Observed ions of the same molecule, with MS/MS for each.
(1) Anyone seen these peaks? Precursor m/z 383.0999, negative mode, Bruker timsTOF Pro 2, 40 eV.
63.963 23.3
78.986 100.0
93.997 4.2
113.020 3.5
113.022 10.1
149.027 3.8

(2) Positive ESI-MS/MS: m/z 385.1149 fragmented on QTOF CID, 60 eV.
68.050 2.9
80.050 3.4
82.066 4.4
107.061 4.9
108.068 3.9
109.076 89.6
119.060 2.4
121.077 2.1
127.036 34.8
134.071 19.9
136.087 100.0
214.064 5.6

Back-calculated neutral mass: 384.1072 from 383.0999 as [M-H]-; 384.1076 from 385.1149 as [M+H]+.
{"formula": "C16H18F2N4O3S", "fragments": "from the [M+H]+ precursor, 214.064 C8H12N3O2S+; 136.087 C7H10N3+; 134.071 C7H8N3+; 127.036 C7H5F2+; 109.076 C6H9N2+", "smiles": "O=S(C)(=O)N1CCc2c(cnn2C)C1C(=O)NCc1cccc(F)c1F"}
